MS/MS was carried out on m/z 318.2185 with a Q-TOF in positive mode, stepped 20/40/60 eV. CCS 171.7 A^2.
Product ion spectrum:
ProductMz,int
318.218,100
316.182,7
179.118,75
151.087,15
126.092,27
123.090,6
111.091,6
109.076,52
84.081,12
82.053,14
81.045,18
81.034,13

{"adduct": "[M+H]+", "neutral_mass": "317.2103", "candidate_formulas": "C18H27N3O2 (+2.8 ppm), C13H27F4N3O (+6.9 ppm), C11H24FN9O (+7.7 ppm); 13 CHNOPSFCl formulas within 10 ppm", "formula": "C18H27N3O2", "precursor_ion": "C18H28N3O2+", "smiles": "CC(CCc1ccco1)NC1CCCOC1c1nccn1CC"}
